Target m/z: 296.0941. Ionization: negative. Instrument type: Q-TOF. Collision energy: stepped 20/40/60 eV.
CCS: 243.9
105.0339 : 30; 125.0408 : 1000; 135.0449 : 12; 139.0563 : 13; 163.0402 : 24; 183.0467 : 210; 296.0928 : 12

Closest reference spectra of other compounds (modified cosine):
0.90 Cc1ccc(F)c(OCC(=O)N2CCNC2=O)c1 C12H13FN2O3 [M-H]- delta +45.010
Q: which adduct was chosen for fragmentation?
[M-H]-
Candidate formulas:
C14H16FNO5 (+0.4 ppm), C17H15NO4 (+4.3 ppm), C15H17F2NOS (+5.0 ppm), C12H13F2N5O2 (-7.9 ppm), C11H24NO2PS2 (+9.3 ppm); 33 CHNOPSFCl formulas within 10 ppm
Give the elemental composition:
C14H16FNO5
Annotation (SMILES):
C(=O)(O)C1COCCN1C(=O)COc1cc(C)ccc1F
